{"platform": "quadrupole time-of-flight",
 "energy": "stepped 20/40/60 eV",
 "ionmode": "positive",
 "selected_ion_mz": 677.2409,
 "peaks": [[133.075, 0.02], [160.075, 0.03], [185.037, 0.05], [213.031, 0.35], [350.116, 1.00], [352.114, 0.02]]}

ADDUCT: [2M+Na]+
FORMULA: C14H21N3O4S
SMILES: C1(NS(=O)(=O)N2CCCC2c2ccco2)CCCCNC1=O
